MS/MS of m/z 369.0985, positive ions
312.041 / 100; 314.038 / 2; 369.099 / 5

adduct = [M+H]+
candidate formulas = C20H20Cl2F2 (+0.6 ppm), C14H22Cl2N2O5 (+1.8 ppm), C14H18F2O9 (-1.8 ppm), C18H16ClF3N2O (+2.4 ppm); 142 CHNOPSFCl formulas within 10 ppm
formula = C18H16ClF3N2O
precursor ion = C18H17ClF3N2O+
smiles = N(Cc1ccccc1C(F)(F)F)c1ccc(C(=O)NC2CC2)c(Cl)c1
instrument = Bruker timsTOF Pro 2
collision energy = 20 eV
ccs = 184.8
